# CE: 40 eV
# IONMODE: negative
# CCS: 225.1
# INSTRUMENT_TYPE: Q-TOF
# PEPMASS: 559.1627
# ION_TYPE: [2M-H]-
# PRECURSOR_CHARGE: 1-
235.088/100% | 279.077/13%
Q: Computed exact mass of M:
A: 280.0848
Q: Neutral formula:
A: C16H12N2O3
Q: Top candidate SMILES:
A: N#Cc1cccc(C(=O)Nc2cccc(CC(=O)O)c2)c1
